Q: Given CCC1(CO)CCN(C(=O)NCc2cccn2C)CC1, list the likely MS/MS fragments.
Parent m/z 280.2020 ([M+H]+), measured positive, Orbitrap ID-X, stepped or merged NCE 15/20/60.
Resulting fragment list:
- High: 94.065 [C6H8N+] 170.117 [C9H16NO2+]
- Mid: 55.054 [C4H7+] 67.054 [C5H7+] 84.080 [C5H10N+] 126.127 [C8H16N+] 144.138 [C8H18NO+] 199.144 [C10H19N2O2+] 280.202 [C15H26N3O2+]
- Low: 56.049 [C3H6N+] 69.070 [C5H9+] 70.065 [C4H8N+] 81.070 [C6H9+] 109.101 [C8H13+] 114.055
